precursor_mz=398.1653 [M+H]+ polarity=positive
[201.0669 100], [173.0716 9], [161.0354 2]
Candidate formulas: C16H26ClF2N3O4 (+0.1 ppm), C14H29Cl2N7S (-0.5 ppm), C14H28ClF4N3OS (+0.6 ppm), C20H23N5O2S (+2.0 ppm), C15H21ClFN9O (+9.7 ppm); 105 CHNOPSFCl formulas within 10 ppm. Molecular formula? C20H23N5O2S. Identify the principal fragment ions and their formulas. 201.0669 C11H9N2O2+; 173.0716 C10H9N2O+. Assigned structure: Cc1csc(NC2CCN(C(=O)c3ccc4c(c3)[nH]c(=O)n4C3CC3)CC2)n1. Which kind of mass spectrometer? Bruker timsTOF Pro 2. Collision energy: 40 eV. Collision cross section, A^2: 201.0.
